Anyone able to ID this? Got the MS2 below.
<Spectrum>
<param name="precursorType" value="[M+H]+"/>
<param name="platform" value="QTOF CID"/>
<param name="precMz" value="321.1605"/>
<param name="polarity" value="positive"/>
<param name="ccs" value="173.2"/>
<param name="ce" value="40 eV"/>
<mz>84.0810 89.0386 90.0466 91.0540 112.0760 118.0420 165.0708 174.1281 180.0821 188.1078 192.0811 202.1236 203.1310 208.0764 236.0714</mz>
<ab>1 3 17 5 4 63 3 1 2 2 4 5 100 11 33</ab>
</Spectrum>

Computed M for [M+H]+: 321.1605 - 1.0073 = 320.1532
Considering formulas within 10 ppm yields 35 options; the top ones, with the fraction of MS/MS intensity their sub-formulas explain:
C11H22FN6O2P +2.0 ppm, 100%
C20H20N2O2 +2.3 ppm, 100%
C10H18F2N8O2 +3.6 ppm, 100%
C13H17FN8O +7.1 ppm, 100%
Fragment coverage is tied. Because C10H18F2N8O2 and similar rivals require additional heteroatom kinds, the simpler C20H20N2O2 is chosen (+2.3 ppm; RDBE 12).
Given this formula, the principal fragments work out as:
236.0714 C15H10NO2+, loss of piperidine (C5H11N)
208.0764 C14H10NO+, loss of C6H11NO
203.1310 C13H17NO+, loss of C7H4NO
202.1236 C13H16NO+, loss of C7H5NO
192.0811 C14H10N+, loss of C6H11NO2
118.0420 C8H6O+, loss of C12H15N2O
112.0760 C6H10NO+, loss of C14H11NO
91.0540 C7H7+, loss of C13H14N2O2; benzyl/tropylium
90.0466 C7H6+, loss of C13H15N2O2
Proposed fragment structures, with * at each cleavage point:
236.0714 *C(=O)c1cccc(COc2ccccc2C#N)c1
208.0764 *c1cccc(COc2ccccc2C#N)c1
203.1310 *Cc1cccc(C(=O)N2CCCCC2)c1
202.1236 *Cc1cccc(C(=O)N2CCCCC2)c1
Structure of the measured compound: 2-{[3-(piperidine-1-carbonyl)phenyl]methoxy}benzonitrile, C20H20N2O2, N#Cc1ccccc1OCc1cccc(C(=O)N2CCCCC2)c1.
